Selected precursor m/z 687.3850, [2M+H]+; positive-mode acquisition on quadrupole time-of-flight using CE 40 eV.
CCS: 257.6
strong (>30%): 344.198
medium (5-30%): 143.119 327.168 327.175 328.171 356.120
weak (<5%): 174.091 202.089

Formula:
C19H25N3O3
Key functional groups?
amide; lactam; benzene ring; piperidine
Connectivity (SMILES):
CC1CCC(C(N)=O)CN1C(=O)Cc1ccc(N2CCCC2=O)cc1
